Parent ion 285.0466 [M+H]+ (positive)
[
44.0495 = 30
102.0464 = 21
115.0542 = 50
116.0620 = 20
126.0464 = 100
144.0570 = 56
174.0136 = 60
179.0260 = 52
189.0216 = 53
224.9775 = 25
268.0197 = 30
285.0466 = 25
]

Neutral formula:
C12H13ClN2O2S
Which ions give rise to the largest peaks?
268.0197 C12H11ClNO2S+; 126.0464 C10H6+; 44.0495 C2H6N+
Inferred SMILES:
NCCNS(=O)(=O)c1cccc2c(Cl)cccc12
MS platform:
Orbitrap ID-X, MSn scans merged into one pseudo-MS2
Energy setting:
stepped or merged NCE 20/30/40/60
